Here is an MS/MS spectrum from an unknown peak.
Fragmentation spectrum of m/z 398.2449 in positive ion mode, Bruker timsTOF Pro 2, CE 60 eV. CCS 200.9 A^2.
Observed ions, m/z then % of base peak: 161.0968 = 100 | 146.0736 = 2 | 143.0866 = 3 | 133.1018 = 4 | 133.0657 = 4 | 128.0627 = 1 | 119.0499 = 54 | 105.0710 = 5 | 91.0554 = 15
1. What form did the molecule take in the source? [M+H]+
2. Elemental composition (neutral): C23H31N3O3
3. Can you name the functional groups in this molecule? tertiary amine; benzene ring; piperidine
4. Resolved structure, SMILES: CC1(C)Cc2cccc(CN3CCCCC3c3nnc(C4CCOCC4)o3)c2O1
